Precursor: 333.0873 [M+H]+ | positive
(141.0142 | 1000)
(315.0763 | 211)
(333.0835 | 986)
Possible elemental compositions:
C12H12N8O2S (-1.1 ppm), C11H13F5N2O4 (+1.4 ppm), C17H14F2N2OS (+1.6 ppm); 45 CHNOPSFCl formulas within 5 ppm
Proposed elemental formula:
C17H14F2N2OS
Which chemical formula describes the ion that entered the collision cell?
C17H15F2N2OS+
What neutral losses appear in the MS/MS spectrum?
H2O (water) to 315.0763
Candidate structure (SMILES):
CC1CCc2sc(NC(=O)c3c(F)cccc3F)c(C#N)c2C1
Which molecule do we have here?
N-(3-cyano-5-methyl-4,5,6,7-tetrahydro-1-benzothiophen-2-yl)-2,6-difluorobenzamide
MS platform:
Orbitrap ID-X
Energy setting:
NCE 20
